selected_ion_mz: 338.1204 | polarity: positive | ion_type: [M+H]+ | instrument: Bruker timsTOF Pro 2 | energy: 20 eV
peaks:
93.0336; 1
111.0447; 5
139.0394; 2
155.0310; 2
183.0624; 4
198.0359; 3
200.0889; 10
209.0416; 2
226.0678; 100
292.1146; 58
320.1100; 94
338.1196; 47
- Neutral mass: 337.1126
- Can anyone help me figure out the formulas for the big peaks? 320.1100 C17H16F2NO3+, 292.1146 C16H16F2NO2+, 226.0678 C11H10F2NO2+, 200.0889 C10H12F2NO+, 183.0624 C10H9F2O+
- Based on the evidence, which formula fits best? C17H17F2NO4
- Degrees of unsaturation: 9
- Predicted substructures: carboxylic acid, amide, benzene ring, pyrrolidine, aryl fluoride
- Which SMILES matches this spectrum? O=C(O)C1(C(=O)N2CCC(Oc3cc(F)cc(F)c3)C2)CC=CC1
